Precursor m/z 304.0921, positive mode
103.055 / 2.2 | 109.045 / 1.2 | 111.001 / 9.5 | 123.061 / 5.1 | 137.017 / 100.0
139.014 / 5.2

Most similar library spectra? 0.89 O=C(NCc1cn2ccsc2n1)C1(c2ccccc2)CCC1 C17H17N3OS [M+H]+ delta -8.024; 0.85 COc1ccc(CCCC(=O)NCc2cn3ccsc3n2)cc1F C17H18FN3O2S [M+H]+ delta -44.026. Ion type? [M+H]+. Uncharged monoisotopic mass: 303.0842. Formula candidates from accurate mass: C15H14FN3OS (+2.2 ppm), C12H12F3N3O3 (+5.8 ppm), C17H15ClFNO (+7.3 ppm), C10H23ClNO3PS (+7.7 ppm); 48 CHNOPSFCl formulas within 10 ppm. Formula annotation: C15H14FN3OS. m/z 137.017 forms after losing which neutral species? C9H10FNO. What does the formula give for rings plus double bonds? 10. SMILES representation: O=C(CCc1ccccc1F)NCc1cn2ccsc2n1. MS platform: Bruker timsTOF Pro 2. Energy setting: 40 eV. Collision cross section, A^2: 162.0.
